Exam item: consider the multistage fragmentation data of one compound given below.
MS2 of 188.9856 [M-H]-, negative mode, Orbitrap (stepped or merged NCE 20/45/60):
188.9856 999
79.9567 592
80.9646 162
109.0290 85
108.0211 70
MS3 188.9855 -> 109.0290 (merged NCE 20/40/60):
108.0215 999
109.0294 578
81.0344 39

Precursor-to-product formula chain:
C6H5O5S- -(O3S)-> C6H5O2-
- What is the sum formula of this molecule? C6H6O5S
- What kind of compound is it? Benzenesulfonic acids and derivatives
- Which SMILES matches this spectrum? O=S(=O)(O)c1cc(O)ccc1O
- Assigned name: 2,5-Dihydroxybenzenesulfonic Acid
